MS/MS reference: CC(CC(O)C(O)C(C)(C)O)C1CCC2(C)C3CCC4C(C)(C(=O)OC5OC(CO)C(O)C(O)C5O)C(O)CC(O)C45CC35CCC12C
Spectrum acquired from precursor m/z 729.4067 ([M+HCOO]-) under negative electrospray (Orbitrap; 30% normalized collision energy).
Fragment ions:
m/z,I(rel),label
59.0133,39.3,C2H3O2-
71.0133,20.2,C3H3O2-
89.0239,37.7,C3H5O3-
101.0239,36.5,C4H5O3-
113.0239,21.0,C5H5O3-
119.0344,20.5,C4H7O4-
503.3357,16.6,C30H47O6-
521.3466,100.0,C30H49O7-
